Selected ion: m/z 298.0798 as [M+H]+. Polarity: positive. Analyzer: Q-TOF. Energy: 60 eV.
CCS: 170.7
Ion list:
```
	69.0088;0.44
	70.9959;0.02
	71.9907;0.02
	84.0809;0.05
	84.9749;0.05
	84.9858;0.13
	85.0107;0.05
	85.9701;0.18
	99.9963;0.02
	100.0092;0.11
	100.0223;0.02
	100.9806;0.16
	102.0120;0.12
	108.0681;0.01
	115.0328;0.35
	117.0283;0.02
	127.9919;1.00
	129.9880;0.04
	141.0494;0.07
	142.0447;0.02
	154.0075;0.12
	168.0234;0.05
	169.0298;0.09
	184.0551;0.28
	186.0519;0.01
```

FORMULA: C11H15N5OS2
FRAGMENTS: 184.0551 C7H10N3OS+, 169.0298 C6H7N3OS+, 154.0075 C5H4N3OS+, 127.9919 C3H2N3OS+, 115.0328 C4H7N2S+, 102.0120 C2H4N3S+, 100.0092 C3H4N2S+, 84.9858 C2HN2S+
SMILES: CCc1nnsc1C(=O)Nc1nnc(C(C)(C)C)s1
